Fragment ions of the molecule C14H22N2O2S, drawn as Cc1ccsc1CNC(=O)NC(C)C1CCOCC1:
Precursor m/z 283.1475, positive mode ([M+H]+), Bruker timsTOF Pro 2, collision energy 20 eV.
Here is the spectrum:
strong (>30%): 111.0266 [C6H7S+]
medium (5-30%): 113.0963 [C7H13O+] 130.1229 [C7H16NO+] 156.1027 [C8H14NO2+]
weak (<5%): 95.0858 [C7H11+] 185.1285 [C9H17N2O2+] 283.1475 [C14H23N2O2S+]
